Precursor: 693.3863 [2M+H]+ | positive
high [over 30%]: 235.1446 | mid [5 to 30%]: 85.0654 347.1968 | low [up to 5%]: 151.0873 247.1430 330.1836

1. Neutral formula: C19H26N2O4
2. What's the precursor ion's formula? C38H53N4O8+
3. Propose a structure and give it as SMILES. CC(C)(C)C(=O)N1CCOc2ccc(NC(=O)C3CCOCC3)cc21
4. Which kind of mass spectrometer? Bruker timsTOF Pro 2
5. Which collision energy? 60 eV
6. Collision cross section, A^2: 263.1
